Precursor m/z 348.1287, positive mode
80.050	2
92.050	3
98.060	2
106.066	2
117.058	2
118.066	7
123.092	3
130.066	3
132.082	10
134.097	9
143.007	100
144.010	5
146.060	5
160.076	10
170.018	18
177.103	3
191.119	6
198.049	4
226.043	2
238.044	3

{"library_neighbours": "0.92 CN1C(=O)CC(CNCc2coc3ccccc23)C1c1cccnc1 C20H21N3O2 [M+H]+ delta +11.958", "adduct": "[M+H]+", "formula": "C18H19ClFN3O", "fragments": "170.018 C8H6ClFN+, 160.076 C10H10NO+, 146.060 C9H8NO+, 143.007 C7H5ClF+, 118.066 C8H8N+", "smiles": "O=C1CC(CNCc2ccc(Cl)c(F)c2)C(c2cccnc2)N1C", "instrument": "Bruker timsTOF Pro 2", "collision_energy": "40 eV"}
